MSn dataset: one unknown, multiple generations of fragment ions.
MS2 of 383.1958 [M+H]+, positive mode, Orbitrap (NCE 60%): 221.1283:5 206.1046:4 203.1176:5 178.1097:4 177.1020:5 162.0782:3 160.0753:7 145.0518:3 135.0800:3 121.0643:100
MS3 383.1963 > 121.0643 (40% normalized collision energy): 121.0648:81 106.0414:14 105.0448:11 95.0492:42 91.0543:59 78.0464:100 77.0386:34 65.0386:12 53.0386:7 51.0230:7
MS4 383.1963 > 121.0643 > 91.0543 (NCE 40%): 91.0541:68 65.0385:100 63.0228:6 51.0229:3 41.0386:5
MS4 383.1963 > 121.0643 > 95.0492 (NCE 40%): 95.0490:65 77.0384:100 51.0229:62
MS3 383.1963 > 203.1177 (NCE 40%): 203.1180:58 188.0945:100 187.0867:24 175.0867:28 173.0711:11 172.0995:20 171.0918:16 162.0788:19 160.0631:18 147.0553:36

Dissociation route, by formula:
C22H27N2O4+ -(C14H18N2O3)-> C8H9O+ -(CH2O)-> C7H7+
C22H27N2O4+ -(C14H18N2O3)-> C8H9O+ -(C2H2)-> C6H7O+
C22H27N2O4+ -(C10H12O3)-> C12H15N2O+
Formula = C22H26N2O4
Smiles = COc1ccc(CCC(=O)Nc2ccc(OC)c(N3CCCCC3=O)c2)cc1
